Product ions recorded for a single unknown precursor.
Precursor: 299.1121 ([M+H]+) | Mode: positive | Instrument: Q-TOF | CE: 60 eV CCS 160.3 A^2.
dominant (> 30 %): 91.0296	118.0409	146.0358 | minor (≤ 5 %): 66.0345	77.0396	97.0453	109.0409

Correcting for [M+H]+, the parent compound comes out at 299.1121 - 1.0073 = 298.1048 Da.
Exam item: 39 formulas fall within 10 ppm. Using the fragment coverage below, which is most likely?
C13H13F3N4O +2.3 ppm, 100%
C11H10N10O +3.1 ppm, 98%
C11H18N6S2 +4.7 ppm, 98%
C12H15FN4O4 -9.8 ppm, 100%
Fragment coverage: C13H13F3N4O equals C12H15FN4O4. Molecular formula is C13H13F3N4O (+2.3 ppm, RDBE 8).
Here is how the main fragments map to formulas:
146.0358 C7H4N3O+, loss of C6H10F3N
97.0453 C6H6F+, loss of C7H8F2N4O
Substructure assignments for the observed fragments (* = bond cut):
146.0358 *C(=O)c1cc2ncccn2n1
Assigned: 1-{pyrazolo[1,5-a]pyrimidine-2-carbonyl}-4-(trifluoromethyl)piperidine / C13H13F3N4O / O=C(c1cc2ncccn2n1)N1CCC(C(F)(F)F)CC1
